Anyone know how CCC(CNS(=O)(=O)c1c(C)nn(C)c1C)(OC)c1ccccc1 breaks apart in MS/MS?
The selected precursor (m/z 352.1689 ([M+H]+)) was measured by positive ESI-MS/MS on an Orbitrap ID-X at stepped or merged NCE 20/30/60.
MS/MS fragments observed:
strong (>30%): 110.0835 173.0379 320.1424 352.1683
medium (5-30%): 56.0492 91.0539 109.0757 111.0913 125.0706 131.0854 147.1041 148.1119 175.0535 190.0643
weak (<5%): 132.0805 146.0962
